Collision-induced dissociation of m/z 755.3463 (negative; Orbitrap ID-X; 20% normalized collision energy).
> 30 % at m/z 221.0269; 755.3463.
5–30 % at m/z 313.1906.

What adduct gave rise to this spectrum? [M-H]-. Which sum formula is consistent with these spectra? C42H52N4O7S. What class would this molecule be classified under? Organic acids and derivatives > Peptidomimetics > Hybrid peptides. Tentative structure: COc1ccc2cc(S(=O)(=O)NC(CC(=O)NC(Cc3ccc(CN4C(C)CCCC4C)cc3)C(=O)N(C)C(C)C)c3ccc4c(c3)OCO4)ccc2c1.
